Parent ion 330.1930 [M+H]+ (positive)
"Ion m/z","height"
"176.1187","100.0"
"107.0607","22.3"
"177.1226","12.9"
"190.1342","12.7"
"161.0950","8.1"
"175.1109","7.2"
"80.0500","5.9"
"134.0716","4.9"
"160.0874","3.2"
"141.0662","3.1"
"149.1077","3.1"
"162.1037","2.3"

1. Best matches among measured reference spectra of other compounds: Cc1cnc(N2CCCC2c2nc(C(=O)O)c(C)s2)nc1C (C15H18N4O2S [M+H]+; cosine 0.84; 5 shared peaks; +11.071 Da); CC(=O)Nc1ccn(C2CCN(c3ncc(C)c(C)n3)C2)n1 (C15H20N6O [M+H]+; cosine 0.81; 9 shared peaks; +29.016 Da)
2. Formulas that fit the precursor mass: C17H23N5O2 (+1.7 ppm), C14H27ClF3N3 (+3.5 ppm), C9H27N7O4S (+3.6 ppm), C13H29ClFN3O3 (-7.4 ppm); 26 CHNOPSFCl formulas within 10 ppm
3. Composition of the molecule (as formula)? C17H23N5O2
4. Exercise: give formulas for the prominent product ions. 190.1342 C11H16N3+; 176.1187 C10H14N3+; 160.0874 C9H10N3+; 134.0716 C7H8N3+; 107.0607 C6H7N2+
5. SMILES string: CC(C)c1ncc2c(n1)CN(Cc1cc(=O)n(C)c(=O)n1C)CC2
6. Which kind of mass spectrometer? Bruker timsTOF Pro 2
7. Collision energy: 40 eV
8. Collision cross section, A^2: 181.9
